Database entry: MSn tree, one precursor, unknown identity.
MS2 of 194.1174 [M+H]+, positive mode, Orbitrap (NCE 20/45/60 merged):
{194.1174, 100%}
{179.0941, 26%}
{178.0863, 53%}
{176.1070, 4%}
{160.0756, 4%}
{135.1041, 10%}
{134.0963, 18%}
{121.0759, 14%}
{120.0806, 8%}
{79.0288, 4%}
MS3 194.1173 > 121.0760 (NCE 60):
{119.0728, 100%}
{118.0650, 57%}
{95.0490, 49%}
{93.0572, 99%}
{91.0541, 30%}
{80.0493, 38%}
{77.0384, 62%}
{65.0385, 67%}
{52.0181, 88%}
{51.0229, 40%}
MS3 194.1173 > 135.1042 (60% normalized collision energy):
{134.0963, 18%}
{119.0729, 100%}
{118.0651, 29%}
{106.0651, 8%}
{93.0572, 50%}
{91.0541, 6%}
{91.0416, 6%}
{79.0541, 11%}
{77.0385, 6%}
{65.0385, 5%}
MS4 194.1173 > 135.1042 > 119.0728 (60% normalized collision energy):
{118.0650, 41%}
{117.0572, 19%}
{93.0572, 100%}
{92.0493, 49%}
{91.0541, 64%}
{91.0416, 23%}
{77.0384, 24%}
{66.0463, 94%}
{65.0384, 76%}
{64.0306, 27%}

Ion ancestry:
C11H16NO2+ -(C2H3O2)-> C9H13N+ -(CH4)-> C8H9N+
Proposed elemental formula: C11H15NO2. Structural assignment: CCc1nc(C(C)C)ccc1C(=O)O.
